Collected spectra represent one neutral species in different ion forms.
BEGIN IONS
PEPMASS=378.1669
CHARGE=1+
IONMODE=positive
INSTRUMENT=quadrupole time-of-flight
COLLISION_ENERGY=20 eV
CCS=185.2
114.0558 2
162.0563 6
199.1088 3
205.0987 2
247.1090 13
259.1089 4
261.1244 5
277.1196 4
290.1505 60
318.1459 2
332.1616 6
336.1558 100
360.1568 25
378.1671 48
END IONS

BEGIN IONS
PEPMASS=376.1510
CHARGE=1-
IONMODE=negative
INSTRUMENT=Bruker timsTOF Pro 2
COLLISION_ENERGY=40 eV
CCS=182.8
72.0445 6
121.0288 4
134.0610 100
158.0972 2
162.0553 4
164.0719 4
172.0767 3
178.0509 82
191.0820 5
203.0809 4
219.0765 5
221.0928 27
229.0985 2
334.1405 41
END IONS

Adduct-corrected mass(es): 377.1596 from 378.1669 as [M+H]+, 377.1583 from 376.1510 as [M-H]-.
Top-ranked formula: C18H23N3O6. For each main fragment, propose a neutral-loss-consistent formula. from the [M+H]+ precursor, 360.1568 C18H22N3O5+, 336.1558 C16H22N3O5+, 332.1616 C17H22N3O4+, 290.1505 C15H20N3O3+, 247.1090 C13H15N2O3+. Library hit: 2-[N-({4-[3-(methylcarbamoyl)benzoyl]morpholin-2-yl}methyl)acetamido]acetic acid. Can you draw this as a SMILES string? CNC(=O)c1cccc(C(=O)N2CCOC(CN(CC(=O)O)C(C)=O)C2)c1.
